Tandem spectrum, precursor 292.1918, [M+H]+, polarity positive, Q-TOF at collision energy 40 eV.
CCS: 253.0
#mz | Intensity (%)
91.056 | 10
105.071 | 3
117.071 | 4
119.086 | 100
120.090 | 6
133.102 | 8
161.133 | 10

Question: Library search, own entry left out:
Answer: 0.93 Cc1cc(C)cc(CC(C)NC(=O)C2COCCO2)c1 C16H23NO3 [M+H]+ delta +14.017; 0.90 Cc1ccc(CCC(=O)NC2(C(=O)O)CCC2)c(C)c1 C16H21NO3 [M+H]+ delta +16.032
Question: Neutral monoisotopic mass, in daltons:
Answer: 291.1834
Question: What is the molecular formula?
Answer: C17H25NO3
Question: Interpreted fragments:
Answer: 161.133 C12H17+; 133.102 C10H13+; 119.086 C9H11+; 117.071 C9H9+; 91.056 C7H7+
Question: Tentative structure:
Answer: CCc1ccc(C(NC(=O)C2COCCO2)C(C)C)cc1
